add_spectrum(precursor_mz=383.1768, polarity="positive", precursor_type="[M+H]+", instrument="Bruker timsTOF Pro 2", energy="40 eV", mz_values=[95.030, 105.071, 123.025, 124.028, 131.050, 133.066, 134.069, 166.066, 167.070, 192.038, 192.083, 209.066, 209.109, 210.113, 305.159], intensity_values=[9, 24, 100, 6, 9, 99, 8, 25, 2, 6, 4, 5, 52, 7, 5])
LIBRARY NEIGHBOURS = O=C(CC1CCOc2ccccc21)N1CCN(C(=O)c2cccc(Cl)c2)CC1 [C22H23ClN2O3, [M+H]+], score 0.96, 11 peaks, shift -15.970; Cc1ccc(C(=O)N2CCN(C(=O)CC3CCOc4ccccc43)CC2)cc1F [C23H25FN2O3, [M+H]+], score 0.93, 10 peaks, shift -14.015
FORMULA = C22H23FN2O3
SMILES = O=C(CC1CCOc2ccccc21)N1CCN(C(=O)c2cccc(F)c2)CC1
